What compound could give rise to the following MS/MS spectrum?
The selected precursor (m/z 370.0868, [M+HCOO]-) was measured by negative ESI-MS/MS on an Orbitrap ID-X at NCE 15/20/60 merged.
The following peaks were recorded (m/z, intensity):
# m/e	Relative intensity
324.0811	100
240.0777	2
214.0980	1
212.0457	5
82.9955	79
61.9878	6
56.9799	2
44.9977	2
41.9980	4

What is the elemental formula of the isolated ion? C18H16N3O4S-
Label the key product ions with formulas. 324.0811 C17H14N3O2S-; 212.0457 C11H6N3O2-; 82.9955 C4H3S-; 41.9980 CNO-
Fragment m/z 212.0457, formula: C11H6N3O2-
Which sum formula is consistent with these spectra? C17H15N3O2S
Which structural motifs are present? amide, benzene ring, thiophene
Structure, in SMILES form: c1(-c2cccc(NC(=O)c3cccs3)c2)ccc(OCC)nn1
